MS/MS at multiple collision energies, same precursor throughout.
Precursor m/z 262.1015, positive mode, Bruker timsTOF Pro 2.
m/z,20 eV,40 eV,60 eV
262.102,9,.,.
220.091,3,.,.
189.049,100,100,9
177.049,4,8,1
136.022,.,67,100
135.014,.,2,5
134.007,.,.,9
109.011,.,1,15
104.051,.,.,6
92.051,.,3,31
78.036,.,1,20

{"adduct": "[M+H]+", "formula": "C13H15N3OS", "smiles": "CC(=O)N(C)CCc1nc(-c2ccccn2)cs1", "name": "N-methyl-N-{2-[4-(pyridin-2-yl)-1,3-thiazol-2-yl]ethyl}acetamide"}
